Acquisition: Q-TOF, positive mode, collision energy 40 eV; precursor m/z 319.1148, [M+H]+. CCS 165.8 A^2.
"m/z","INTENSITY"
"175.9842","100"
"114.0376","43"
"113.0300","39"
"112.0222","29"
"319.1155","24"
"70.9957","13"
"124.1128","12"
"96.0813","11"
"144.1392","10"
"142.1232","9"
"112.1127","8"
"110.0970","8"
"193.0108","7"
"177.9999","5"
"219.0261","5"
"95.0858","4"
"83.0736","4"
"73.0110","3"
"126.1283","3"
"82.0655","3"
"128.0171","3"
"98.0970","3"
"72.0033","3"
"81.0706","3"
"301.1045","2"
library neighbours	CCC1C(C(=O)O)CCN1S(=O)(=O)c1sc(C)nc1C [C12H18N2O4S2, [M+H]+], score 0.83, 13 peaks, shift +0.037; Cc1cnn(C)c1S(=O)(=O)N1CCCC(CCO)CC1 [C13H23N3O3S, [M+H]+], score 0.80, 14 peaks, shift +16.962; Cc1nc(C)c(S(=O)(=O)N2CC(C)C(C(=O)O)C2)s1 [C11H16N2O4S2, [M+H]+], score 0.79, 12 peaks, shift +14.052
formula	C13H22N2O3S2
fragments	175.9842 C5H6NO2S2+; 124.1128 C8H14N+; 114.0376 C5H8NS+; 113.0300 C5H7NS+; 112.0222 C5H6NS+
groups	alcohol; sulfonamide; thiazole
smiles	N1(S(=O)(=O)c2sc(C)nc2C)CCCC(CCO)CC1
